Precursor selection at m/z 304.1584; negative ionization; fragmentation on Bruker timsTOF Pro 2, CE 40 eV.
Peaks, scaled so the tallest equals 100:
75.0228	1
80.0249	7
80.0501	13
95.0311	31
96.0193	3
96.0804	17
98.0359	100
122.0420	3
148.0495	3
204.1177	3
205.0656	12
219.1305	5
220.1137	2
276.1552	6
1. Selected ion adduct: [M-H]-
2. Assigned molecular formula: C15H20FN5O
3. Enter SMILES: CC(C)(C)CC(NC(=O)Cn1cnnn1)c1ccc(F)cc1
